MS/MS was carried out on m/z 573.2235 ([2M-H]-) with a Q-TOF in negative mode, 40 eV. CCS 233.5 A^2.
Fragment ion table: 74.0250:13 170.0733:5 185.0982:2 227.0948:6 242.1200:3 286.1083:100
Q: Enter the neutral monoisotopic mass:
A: 287.1158
Q: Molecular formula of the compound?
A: C16H17NO4
Q: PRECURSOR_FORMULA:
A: C32H33N2O8-
Q: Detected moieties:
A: carboxylic acid; amide; methoxy; benzene ring
Q: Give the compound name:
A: 2-[(2S)-2-(6-methoxynaphthalen-2-yl)propanamido]acetic acid
Q: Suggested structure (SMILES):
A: COc1ccc2cc(C(C)C(=O)NCC(=O)O)ccc2c1
